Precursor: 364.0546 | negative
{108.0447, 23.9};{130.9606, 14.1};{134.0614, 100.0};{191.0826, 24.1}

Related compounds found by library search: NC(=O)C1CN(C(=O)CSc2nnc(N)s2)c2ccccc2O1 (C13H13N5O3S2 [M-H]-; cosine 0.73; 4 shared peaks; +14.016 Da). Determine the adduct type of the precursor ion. [M-H]-. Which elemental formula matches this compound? C14H15N5O3S2. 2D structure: CNC(=O)C1CN(C(=O)CSc2nnc(N)s2)c2ccccc2O1. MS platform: Bruker timsTOF Pro 2. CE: 40 eV. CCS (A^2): 198.5.
